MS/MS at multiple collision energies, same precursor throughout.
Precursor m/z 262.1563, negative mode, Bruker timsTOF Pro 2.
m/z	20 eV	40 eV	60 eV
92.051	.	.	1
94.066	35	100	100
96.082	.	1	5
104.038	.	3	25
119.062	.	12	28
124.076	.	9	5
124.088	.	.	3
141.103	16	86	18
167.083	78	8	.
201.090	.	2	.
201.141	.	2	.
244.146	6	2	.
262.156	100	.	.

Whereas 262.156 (C14H20N3O2-) is the most intense fragment under gentle conditions, 94.066 (C6H8N-) prevails under harsh ones.
Question: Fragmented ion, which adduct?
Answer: [M-H]-
Question: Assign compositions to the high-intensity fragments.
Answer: 167.083 C8H11N2O2-, 141.103 C7H13N2O-, 119.062 C7H7N2-, 104.038 C6H4N2-, 94.066 C6H8N-
Question: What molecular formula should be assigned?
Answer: C14H21N3O2
Question: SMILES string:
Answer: C(C)c1[nH]ccc1C(=O)NC1(C(N)=O)CCCCC1
